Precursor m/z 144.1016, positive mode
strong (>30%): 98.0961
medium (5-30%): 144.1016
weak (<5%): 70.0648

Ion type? [M+H]+. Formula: C7H13NO2. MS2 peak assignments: 98.0961 C6H12N+, 70.0648 C4H8N+. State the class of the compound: Organic acids and derivatives / Carboxylic acids and derivatives. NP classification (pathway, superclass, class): Alkaloids > Ornithine alkaloids > Pyrrolidine alkaloids. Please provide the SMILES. CN1CCCCC1C(=O)O. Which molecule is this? 1-Methylpiperidine-2-carboxylic acid. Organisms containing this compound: Erythrochiton brasiliensis. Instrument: Orbitrap ID-X. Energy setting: NCE 30%.
